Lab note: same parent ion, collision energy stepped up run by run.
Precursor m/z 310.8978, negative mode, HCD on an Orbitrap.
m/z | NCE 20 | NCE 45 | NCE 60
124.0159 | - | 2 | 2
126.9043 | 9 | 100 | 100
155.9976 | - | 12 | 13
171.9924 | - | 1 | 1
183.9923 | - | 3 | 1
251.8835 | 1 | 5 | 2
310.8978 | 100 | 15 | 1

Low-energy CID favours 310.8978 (C8H5ClIO3-), whereas high-energy CID favours 126.9043 (I-).
Q: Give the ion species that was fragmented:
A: [M-H]-
Q: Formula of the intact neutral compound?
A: C8H6ClIO3
Q: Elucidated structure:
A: COC(=O)c1cc(Cl)c(O)c(I)c1
